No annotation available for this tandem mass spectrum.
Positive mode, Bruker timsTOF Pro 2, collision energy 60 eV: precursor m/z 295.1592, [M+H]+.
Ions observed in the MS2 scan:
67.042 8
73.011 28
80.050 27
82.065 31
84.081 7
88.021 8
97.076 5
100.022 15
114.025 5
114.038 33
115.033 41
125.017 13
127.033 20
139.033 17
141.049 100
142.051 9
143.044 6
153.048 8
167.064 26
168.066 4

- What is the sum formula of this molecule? C14H22N4OS
- Name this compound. 2-[4-(4-methyl-1,3-thiazol-2-yl)piperazin-1-yl]-1-(pyrrolidin-1-yl)ethan-1-one
- 2D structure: Cc1csc(N2CCN(CC(=O)N3CCCC3)CC2)n1
